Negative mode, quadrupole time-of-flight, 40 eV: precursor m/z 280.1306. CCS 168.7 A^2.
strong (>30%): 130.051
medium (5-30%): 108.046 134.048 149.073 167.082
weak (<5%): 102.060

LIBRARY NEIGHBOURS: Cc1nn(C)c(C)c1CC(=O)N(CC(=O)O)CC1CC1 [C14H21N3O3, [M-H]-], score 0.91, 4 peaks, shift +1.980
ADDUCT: [M-H]-
NEUTRAL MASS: 281.1376
CANDIDATE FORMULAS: C13H19N3O4 (+1.1 ppm), C8H20ClN7O2 (+4.2 ppm), C14H20FN3S (+6.0 ppm), C11H24FN3S2 (-6.0 ppm), C11H18F3N3O2 (+9.8 ppm); 16 CHNOPSFCl formulas within 10 ppm
FORMULA: C13H19N3O4
FRAGMENTS: 149.073 C8H9N2O-; 130.051 C5H8NO3-; 108.046 C6H6NO-
SMILES: Cc1nn(C)c(C)c1CC(=O)N1CCOCC1C(=O)O
